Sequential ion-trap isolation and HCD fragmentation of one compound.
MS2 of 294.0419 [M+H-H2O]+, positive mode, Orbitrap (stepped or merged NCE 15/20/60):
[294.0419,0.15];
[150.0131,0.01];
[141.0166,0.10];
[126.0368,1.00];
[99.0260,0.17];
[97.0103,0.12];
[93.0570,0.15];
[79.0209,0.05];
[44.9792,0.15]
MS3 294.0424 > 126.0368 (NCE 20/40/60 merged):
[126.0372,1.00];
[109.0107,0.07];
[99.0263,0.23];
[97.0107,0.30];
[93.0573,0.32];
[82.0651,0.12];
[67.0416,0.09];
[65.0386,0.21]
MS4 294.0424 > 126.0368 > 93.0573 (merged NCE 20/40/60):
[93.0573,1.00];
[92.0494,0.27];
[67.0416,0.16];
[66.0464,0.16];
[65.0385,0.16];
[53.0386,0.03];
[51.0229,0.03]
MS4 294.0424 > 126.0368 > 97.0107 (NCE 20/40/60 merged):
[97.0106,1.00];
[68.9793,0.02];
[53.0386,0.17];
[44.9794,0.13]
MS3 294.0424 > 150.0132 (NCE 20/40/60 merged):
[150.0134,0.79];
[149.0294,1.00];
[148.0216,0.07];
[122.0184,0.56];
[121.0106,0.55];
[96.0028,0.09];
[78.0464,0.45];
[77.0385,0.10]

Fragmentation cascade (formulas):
C14H13FNOS2+ -(C8H5FOS)-> C6H8NS+ -(HS)-> C6H7N+
C14H13FNOS2+ -(C8H5FOS)-> C6H8NS+ -(CH3N)-> C5H5S+
C14H13FNOS2+ -(C6H7FNS)-> C8H6OS+
{"formula": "C14H14FNO2S2", "smiles": "O=C(CSc1ccc(F)cc1)NCC(O)c1ccsc1"}
